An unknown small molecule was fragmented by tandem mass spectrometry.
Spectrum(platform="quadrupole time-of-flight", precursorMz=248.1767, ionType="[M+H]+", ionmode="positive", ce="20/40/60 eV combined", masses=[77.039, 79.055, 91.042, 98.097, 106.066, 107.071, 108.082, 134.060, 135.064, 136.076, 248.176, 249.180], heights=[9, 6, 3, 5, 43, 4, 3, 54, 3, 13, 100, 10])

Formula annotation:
C14H21N3O
What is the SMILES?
Cc1ccc(C(=O)N2CCC(CN)CC2)c(C)n1
